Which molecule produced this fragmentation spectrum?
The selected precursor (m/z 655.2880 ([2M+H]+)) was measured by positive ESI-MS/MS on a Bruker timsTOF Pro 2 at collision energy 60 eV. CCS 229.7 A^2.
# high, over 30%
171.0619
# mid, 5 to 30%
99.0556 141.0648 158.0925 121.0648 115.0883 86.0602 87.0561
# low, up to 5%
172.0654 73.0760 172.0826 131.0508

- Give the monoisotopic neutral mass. 327.1394
- Composition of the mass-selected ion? C30H39F4N6O6+
- Fragment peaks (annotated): 171.0619 C9H9F2O+; 141.0648 C6H9N2O2+; 99.0556 C4H7N2O+
- Suggest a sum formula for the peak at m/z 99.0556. C4H7N2O+
- Which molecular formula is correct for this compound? C15H19F2N3O3
- Calc. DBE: 7
- Detected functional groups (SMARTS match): lactam, urea, benzene ring
- Give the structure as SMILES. CC(NC(=O)N1CCNC(=O)CC1)c1ccc(OC(F)F)cc1
